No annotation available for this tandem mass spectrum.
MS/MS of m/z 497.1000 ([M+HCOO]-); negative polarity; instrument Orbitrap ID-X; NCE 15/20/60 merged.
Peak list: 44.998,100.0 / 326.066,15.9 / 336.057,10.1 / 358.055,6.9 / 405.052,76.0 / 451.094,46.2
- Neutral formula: C21H19F3N2O4S
- Annotated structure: S(C)(=O)(=O)c1cccc(-c2ccc(-c3cc(C(F)(F)F)nn3CC(=O)OCC)cc2)c1
- Any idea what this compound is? Rovazolac
